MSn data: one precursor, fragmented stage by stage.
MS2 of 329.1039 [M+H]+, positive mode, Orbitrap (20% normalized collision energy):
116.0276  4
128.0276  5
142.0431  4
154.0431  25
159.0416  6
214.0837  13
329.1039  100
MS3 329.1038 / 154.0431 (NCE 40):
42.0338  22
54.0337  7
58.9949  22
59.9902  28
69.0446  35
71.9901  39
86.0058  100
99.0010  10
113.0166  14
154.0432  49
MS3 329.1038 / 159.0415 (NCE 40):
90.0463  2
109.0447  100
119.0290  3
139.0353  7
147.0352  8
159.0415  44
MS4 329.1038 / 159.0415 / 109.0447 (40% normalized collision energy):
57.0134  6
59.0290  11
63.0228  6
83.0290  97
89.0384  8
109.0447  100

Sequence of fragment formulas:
C14H16F3N4S+, minus C8H8F3N gives C6H8N3S+
C14H16F3N4S+, minus C6H10N4S gives C8H6F3+, minus CF2 gives C7H6F+
1. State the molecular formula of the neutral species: C14H15F3N4S
2. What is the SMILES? Cc1nnc(N2CC(NCc3cccc(C(F)(F)F)c3)C2)s1
